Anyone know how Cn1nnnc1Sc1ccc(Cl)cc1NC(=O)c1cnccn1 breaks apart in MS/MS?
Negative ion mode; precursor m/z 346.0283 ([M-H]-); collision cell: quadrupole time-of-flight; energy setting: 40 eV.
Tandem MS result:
```
peak_mz: 183.963, RelativeIntensity: 100
peak_mz: 167.968, RelativeIntensity: 9
peak_mz: 181.971, RelativeIntensity: 8
peak_mz: 147.986, RelativeIntensity: 6
peak_mz: 196.995, RelativeIntensity: 5
```
CCS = 183.8
